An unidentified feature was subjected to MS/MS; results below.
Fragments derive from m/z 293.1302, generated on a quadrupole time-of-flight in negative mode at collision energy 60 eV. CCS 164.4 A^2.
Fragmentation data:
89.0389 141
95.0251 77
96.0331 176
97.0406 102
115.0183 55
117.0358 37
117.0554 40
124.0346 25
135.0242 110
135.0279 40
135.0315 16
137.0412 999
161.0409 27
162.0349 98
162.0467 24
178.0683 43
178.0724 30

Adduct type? [M-H]-. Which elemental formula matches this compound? C15H19FN2O3. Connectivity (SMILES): CCC(CO)NC(=O)NC(C)c1cc2cccc(F)c2o1.
